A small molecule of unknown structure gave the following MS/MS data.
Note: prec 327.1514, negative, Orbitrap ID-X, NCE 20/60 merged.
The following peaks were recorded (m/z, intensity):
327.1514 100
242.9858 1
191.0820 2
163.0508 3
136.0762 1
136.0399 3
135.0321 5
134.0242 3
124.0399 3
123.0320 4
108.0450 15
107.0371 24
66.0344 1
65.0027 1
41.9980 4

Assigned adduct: [M-H]-. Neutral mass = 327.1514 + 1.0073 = 328.1587 Da.
Formula: C19H21FN2O2, -0.1 ppm, RDBE 10 (one of 21 candidates at 5 ppm).
Consistent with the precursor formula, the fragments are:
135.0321 C7H5NO2-, loss of C12H15FN
123.0320 C6H5NO2-, loss of C13H15FN
108.0450 C6H6NO-, loss of C13H14FNO
107.0371 C6H5NO-, loss of C13H15FNO
41.9980 CNO-, loss of C18H20FNO; cyanate
Structural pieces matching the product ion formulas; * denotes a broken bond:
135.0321 *C(=O)c1c[nH]c(=O)cc1C
123.0320 *C(=O)c1c[nH]c(=O)cc1*
108.0450 *c1c[nH]c(=O)cc1C
107.0371 *c1c[nH]c(=O)cc1C
It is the C19H21FN2O2 compound drawn as Cc1cc(=O)[nH]cc1C(=O)N1CCCC(c2ccc(F)cc2)CC1.
Stereochemistry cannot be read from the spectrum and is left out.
